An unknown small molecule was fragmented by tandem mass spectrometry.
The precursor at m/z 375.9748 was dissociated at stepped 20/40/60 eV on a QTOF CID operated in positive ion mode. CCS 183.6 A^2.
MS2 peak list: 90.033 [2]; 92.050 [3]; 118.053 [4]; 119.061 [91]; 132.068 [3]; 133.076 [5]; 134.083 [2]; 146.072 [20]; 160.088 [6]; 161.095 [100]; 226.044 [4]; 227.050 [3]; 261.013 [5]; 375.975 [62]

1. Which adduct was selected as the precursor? [M+H]+
2. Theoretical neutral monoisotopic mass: 374.9670
3. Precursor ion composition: C13H12Cl2N3O2S2+
4. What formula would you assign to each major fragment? 161.095 C9H11N3+; 160.088 C9H10N3+; 146.072 C8H8N3+; 133.076 C8H9N2+; 119.061 C7H7N2+; 118.053 C7H6N2+
5. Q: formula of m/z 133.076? C8H9N2+
6. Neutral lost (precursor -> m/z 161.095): C4HCl2O2S2
7. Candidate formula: C13H11Cl2N3O2S2
8. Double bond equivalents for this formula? 9
9. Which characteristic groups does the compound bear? aniline nitrogen, nitrile, sulfonamide, benzene ring, thiophene, aryl chloride
10. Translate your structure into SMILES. CN(C)c1ccc(C#N)c(NS(=O)(=O)c2cc(Cl)sc2Cl)c1
